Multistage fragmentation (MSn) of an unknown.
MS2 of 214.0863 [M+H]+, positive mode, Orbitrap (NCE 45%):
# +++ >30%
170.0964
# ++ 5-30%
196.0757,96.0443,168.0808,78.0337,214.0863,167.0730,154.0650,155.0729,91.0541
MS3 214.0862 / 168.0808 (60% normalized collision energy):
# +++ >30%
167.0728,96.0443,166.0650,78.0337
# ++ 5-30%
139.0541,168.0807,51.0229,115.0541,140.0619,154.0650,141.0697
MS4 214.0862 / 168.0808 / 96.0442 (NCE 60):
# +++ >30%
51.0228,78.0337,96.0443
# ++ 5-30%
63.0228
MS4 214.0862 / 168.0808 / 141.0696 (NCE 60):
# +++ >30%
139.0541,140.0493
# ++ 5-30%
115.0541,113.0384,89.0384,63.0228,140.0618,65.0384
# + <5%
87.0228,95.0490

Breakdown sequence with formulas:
C13H12NO2+, minus CH2O2 gives C12H10N+, minus CHN gives C11H9+
FORMULA: C13H11NO2
SMILES: c1ccc(-c2cccc(C(=O)O)c2C)nc1
